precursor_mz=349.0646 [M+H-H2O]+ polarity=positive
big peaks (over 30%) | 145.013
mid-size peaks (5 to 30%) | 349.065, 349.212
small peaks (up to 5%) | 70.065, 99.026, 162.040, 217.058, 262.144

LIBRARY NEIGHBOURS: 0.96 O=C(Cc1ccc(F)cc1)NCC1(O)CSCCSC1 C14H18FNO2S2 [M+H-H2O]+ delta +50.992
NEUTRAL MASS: 366.0684
FORMULA: C14H17F3N2O2S2
FRAGMENTS: 162.040 C6H12NS2+, 145.013 C6H9S2+, 70.065 C4H8N+
SMILES: O=C(NCC1(O)CSCCSC1)Nc1ccc(C(F)(F)F)cc1
INSTRUMENT: Orbitrap ID-X
COLLISION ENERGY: NCE 20%
